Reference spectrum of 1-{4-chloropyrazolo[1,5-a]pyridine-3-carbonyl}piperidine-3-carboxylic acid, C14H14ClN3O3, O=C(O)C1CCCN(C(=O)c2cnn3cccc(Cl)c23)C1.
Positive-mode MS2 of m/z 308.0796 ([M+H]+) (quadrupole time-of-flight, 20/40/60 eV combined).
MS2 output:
179.001/100 (C8H4ClN2O+), 151.006/11 (C7H4ClN2+), 123.995/8, 116.037/5 (C7H4N2+), 308.080/4 (C14H15ClN3O3+)
